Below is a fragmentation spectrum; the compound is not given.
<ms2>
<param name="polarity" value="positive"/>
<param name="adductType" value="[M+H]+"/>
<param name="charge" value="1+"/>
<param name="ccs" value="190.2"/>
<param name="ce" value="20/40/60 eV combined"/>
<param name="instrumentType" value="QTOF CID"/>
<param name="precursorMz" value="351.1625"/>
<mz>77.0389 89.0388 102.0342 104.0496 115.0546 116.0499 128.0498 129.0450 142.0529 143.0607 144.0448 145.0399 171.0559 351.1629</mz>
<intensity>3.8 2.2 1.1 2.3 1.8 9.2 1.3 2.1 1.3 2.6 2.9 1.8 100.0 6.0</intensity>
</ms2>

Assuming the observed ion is [M+H]+, M is 351.1625 - 1.0073 = 350.1552 Da.
Exam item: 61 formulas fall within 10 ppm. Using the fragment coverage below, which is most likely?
C17H20F2N4O2 -0.6 ppm, 100%
C18H24FN2O2P -2.1 ppm, 100%
C19H24ClFN2O -2.6 ppm, 100%
C20H19FN4O +2.7 ppm, 100%
C12H18N10O3 -3.2 ppm, 100%
Fragments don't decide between C20H19FN4O and C12H18N10O3 here. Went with C20H19FN4O (+2.7 ppm, RDBE 13).
The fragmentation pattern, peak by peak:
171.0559 C10H7N2O+, loss of C10H13FN2
116.0499 C8H6N+, loss of C12H14FN3O
77.0389 C6H5+, loss of C14H15FN4O; phenyl
These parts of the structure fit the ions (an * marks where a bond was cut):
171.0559 *C(=O)c1cnn(-c2ccccc2)c1
77.0389 *c1ccccc1
These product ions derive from O=C(c1cnn(-c2ccccc2)c1)N1CCN(c2ccccc2F)CC1, molecular formula C20H19FN4O.
